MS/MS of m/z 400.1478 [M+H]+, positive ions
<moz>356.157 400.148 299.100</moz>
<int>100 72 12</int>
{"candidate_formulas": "C21H19F2N3O3 (+2.7 ppm), C15H27ClF5NOS (-4.2 ppm), C13H23F2N5O5S (+4.3 ppm); 70 CHNOPSFCl formulas within 5 ppm", "formula": "C21H19F2N3O3", "fragments": "356.157 C20H20F2N3O+, 299.100 C17H13F2N2O+", "neutral_losses": "CO2 (carbon dioxide) to 356.157", "rdbe": "13", "class": "Quinolines and derivatives / Phenylquinolines", "smiles": "CN1CCN(c2cc3c(cc2F)c(=O)c(C(=O)O)cn3-c2ccc(F)cc2)CC1", "name": "Difloxacin", "instrument": "Orbitrap ID-X", "collision_energy": "NCE 20%"}
